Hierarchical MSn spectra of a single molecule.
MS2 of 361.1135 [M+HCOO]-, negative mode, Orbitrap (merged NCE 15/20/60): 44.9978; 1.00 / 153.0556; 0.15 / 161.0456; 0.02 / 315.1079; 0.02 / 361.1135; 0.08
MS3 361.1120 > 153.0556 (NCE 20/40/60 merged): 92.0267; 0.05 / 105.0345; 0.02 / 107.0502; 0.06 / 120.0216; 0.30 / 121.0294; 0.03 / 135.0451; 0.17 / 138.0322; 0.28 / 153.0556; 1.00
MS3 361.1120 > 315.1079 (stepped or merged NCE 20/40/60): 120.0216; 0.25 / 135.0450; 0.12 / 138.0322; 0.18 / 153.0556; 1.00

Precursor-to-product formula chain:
C15H21O10- -(C7H12O7)-> C8H9O3-
C15H21O10- -(CH2O2)-> C14H19O8-
Q: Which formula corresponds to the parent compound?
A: C14H20O8
Q: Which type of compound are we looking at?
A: Organic oxygen compounds > Organooxygen compounds > Carbohydrates and carbohydrate conjugates
Q: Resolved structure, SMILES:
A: COc1cc(CO)ccc1OC1OC(CO)C(O)C(O)C1O
Q: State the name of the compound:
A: vanilloloside
